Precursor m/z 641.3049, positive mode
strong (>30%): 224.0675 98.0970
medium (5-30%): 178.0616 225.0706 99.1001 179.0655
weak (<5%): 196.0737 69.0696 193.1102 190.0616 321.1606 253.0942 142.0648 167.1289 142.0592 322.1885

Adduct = [2M+H]+
Neutral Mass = 320.1485
Formula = C15H20N4O4
Smiles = O=C(O)Cn1ccc(NC(=O)C2CC(=O)N(C3CCCC3)C2)n1
Instrument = Bruker timsTOF Pro 2
Collision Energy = 60 eV
Ccs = 243.1
